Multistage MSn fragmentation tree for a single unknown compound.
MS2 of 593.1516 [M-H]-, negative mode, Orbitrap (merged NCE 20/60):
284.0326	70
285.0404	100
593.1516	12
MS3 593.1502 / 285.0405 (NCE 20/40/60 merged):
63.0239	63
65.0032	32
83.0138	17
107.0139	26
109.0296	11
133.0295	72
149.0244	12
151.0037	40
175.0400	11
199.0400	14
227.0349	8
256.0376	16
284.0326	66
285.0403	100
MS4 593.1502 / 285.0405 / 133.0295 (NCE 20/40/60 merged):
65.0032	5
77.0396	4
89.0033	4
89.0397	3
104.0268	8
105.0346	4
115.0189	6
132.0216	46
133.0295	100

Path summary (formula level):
C27H29O15-, minus C12H20O9 gives C15H9O6-, minus C7H4O4 gives C8H5O2-
FORMULA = C27H30O15
CLASS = Phenylpropanoids and polyketides > Flavonoids > Flavonoid glycosides
SMILES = CC1OC(OC2C(Oc3cc(O)c4c(=O)cc(-c5ccc(O)c(O)c5)oc4c3)OC(CO)C(O)C2O)C(O)C(O)C1O
NAME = Lonicerin
